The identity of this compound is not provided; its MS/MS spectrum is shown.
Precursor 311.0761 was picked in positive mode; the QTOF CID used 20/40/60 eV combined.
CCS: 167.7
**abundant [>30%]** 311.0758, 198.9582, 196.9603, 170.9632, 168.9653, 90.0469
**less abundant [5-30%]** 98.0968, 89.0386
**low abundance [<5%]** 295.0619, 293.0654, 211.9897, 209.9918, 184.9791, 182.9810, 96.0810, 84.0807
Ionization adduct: [M+H]+. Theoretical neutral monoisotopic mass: 310.0681. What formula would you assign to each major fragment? 196.9603 C8H6BrO+, 168.9653 C7H6Br+, 98.0968 C6H12N+, 90.0469 C7H6+, 89.0386 C7H5+. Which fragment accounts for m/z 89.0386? C7H5+. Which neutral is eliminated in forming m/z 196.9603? C6H14N2. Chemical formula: C14H19BrN2O. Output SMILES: c1cc(Br)c(C)c(C(=O)NCC2CCCNC2)c1.
